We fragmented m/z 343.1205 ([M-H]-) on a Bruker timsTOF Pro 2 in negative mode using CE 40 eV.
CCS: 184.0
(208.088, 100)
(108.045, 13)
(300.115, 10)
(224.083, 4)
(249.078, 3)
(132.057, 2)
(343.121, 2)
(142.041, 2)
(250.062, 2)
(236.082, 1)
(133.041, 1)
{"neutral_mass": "344.1273", "candidate_formulas": "C20H16N4O2 (+1.3 ppm), C15H16F4N4O (+5.1 ppm), C17H20N4O2S (-8.5 ppm); 74 CHNOPSFCl formulas within 10 ppm", "formula": "C20H16N4O2", "fragments": "208.088 C13H10N3-, 108.045 C6H6NO-", "smiles": "c1(=O)cc(C)c(C(=O)Nc2nc3ccccc3n2-c2ccccc2)c[nH]1", "name": "4-methyl-6-oxo-N-(1-phenyl-1H-1,3-benzodiazol-2-yl)-1,6-dihydropyridine-3-carboxamide"}
